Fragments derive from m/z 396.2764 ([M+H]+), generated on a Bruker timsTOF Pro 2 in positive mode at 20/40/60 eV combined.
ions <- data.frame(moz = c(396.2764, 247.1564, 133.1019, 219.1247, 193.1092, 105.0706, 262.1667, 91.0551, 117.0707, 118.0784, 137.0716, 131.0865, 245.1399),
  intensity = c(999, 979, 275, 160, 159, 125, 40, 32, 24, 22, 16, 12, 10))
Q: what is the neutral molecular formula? C23H33N5O. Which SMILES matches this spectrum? CC(C)c1ccc(CNC2CCCN(c3cc(N4CCOCC4)ncn3)C2)cc1.
